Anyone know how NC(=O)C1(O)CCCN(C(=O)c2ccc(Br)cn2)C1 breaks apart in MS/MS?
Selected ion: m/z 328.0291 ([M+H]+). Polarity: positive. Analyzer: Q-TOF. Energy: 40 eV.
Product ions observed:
big peaks [over 30%] at m/z 155.945 [C5H3BrN+], 183.940 [C6H3BrNO+].
mid-size peaks [5 to 30%] at m/z 283.008 [C11H12BrN2O2+], 212.966 [C7H6BrN2O+], 173.955.
small peaks [up to 5%] at m/z 110.061 [C6H8NO+], 201.950.
